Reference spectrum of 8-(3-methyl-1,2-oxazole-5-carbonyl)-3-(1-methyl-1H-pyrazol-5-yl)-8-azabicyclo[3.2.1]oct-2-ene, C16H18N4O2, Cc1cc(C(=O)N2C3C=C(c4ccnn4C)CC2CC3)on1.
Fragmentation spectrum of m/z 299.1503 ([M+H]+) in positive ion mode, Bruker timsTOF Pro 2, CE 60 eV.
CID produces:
30-100%: 82.029 [C4H4NO+]	91.055 [C7H7+]	117.058 [C8H7N+]	130.066 [C9H8N+]	133.076 [C8H9N2+]	160.087 [C9H10N3+]	174.103 [C10H12N3+].
